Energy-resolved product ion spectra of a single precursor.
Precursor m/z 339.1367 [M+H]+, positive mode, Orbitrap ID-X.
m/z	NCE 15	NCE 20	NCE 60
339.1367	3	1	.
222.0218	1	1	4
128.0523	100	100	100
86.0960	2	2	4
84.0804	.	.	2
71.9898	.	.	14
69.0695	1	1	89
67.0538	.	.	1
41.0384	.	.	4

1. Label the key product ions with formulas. 128.0523 C6H10NS+, 71.9898 C2H2NS+, 69.0695 C5H9+
2. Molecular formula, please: C16H22N2O4S
3. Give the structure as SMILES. N1(C(=S)Nc2cc(OC)c(OC)cc2C(=O)OC)CCCCC1
4. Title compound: methyl 4,5-dimethoxy-2-(piperidine-1-carbothioylamino)benzoate
